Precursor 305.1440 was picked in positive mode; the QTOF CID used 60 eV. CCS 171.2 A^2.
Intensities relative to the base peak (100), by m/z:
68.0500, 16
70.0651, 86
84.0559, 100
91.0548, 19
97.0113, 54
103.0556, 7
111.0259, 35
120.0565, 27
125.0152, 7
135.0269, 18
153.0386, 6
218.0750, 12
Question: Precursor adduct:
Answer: [M+H]+
Question: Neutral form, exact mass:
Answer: 304.1358
Question: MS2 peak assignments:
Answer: 218.0750 C11H12N3S+, 135.0269 C8H7S+, 120.0565 C6H6N3+, 111.0259 C6H7S+, 97.0113 C5H5S+, 84.0559 C3H6N3+, 70.0651 C4H8N+, 68.0500 C4H6N+
Question: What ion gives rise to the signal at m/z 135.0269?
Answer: C8H7S+
Question: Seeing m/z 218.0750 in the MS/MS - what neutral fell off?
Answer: C4H9NO
Question: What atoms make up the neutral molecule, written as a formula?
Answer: C15H20N4OS
Question: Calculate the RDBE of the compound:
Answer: 8
Question: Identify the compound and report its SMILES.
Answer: O=C(CCCc1cccs1)Nc1ccn(C2CCNC2)n1
